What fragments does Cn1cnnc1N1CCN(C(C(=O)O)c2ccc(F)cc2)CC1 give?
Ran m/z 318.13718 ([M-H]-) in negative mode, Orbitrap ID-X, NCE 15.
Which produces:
strong (>30%): 205.08868 274.14658
medium (5-30%): 97.05143 136.05620 246.11523
weak (<5%): 55.02962 152.09352 231.10440 306.13663 318.13690
